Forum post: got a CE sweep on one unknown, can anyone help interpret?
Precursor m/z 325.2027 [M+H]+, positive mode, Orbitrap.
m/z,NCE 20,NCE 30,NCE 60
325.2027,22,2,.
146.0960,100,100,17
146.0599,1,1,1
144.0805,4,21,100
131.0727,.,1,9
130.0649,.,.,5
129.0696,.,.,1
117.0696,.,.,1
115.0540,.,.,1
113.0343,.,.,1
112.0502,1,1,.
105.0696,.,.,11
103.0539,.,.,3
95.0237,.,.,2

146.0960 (C10H12N+) dominates at low energy and 144.0805 (C10H10N+) at high energy.
Peak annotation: 146.0960 C10H12N+, 144.0805 C10H10N+, 105.0696 C8H9+. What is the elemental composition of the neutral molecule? C19H24N4O. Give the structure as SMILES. C1(NC(=O)c2ccnn2C2CCCC2)CN(C)Cc2ccccc21.
